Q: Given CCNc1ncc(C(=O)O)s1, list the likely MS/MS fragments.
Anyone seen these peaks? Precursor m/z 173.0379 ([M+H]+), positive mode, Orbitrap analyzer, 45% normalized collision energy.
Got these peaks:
42.034	7	C2H4N+
58.995	36
59.990	7
68.013	19
74.006	30
88.021	3
97.993	6	C3H2N2S+
99.001	4	C3H3N2S+
100.009	2	C3H4N2S+
101.017	100	C3H5N2S+
126.996	7	C4H3N2OS+
129.048	3	C5H9N2S+
143.999	4	C4H4N2O2S+
145.007	65	C4H5N2O2S+
173.038	9	C6H9N2O2S+
